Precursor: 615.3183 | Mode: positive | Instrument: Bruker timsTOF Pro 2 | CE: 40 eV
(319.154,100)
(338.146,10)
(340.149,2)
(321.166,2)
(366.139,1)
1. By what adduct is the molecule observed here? [2M+Na]+
2. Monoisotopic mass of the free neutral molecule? 296.1637
3. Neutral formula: C17H20N4O
4. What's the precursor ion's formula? C34H40N8NaO2+
5. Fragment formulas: 319.154 C17H20N4NaO+
